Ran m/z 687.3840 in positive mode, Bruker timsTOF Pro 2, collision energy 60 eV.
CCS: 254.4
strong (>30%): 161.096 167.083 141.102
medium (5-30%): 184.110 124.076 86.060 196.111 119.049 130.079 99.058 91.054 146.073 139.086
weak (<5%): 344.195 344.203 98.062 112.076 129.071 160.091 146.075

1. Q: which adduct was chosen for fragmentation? [2M+H]+
2. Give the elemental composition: C19H25N3O3
3. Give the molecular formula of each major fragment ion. 167.083 C8H11N2O2+; 119.049 C8H7O+; 86.060 C4H8NO+
4. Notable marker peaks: 91.054 = benzyl/tropylium
5. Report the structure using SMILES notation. C1C(N2CCCC2=O)CN1C(=O)NCC1CC1c1cccc(OC)c1
